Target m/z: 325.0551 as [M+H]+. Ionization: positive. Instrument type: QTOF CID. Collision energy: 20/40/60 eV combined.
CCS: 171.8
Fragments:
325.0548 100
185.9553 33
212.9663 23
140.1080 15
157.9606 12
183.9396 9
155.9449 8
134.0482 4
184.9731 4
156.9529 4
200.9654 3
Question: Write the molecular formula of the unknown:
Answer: C14H17BrN2O2
Question: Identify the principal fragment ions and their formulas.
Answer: 212.9663 C7H6BrN2O+; 185.9553 C6H5BrNO+; 140.1080 C8H14NO+
Question: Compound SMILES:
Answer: OC1CCN(C(=O)c2cncc(Br)c2)C12CCCC2
Question: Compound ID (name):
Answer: 1-(5-bromopyridine-3-carbonyl)-1-azaspiro[4.4]nonan-4-ol
